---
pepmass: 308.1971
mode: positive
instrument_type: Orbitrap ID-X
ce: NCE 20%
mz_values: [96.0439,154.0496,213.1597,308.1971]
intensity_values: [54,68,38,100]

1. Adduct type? [M+H]+
2. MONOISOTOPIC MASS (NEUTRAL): 307.1896
3. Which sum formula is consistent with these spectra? C16H25N3O3
4. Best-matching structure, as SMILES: Cc1cnc(COCC(=O)N2CCC3(CCCN3C)CC2)o1
